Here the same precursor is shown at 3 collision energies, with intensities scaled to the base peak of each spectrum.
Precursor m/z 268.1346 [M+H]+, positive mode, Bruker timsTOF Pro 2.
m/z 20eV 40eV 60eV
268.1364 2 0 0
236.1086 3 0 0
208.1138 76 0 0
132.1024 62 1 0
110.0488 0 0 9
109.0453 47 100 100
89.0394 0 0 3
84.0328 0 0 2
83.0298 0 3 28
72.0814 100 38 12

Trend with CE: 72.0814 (C4H10N+) dominant early, 109.0453 (C7H6F+) dominant late.
1. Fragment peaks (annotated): 208.1138 C12H15FNO+, 132.1024 C6H14NO2+, 109.0453 C7H6F+, 72.0814 C4H10N+
2. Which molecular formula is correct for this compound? C14H18FNO3
3. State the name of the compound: methyl 2-[2-(4-fluorophenyl)acetamido]-3-methylbutanoate
4. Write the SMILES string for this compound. COC(=O)C(NC(=O)Cc1ccc(F)cc1)C(C)C
